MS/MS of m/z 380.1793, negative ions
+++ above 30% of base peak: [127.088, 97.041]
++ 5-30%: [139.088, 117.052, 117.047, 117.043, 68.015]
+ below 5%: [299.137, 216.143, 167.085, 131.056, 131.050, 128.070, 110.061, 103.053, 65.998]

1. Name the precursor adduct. [M-H]-
2. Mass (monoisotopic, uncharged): 381.1864
3. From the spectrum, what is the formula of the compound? C19H25F2N3O3
4. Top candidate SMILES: C1CN(C(=O)CCc2ccccc2)CCC1C(=O)NCC(=O)NCC(F)F
5. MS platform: Bruker timsTOF Pro 2
6. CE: 60 eV
7. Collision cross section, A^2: 197.6
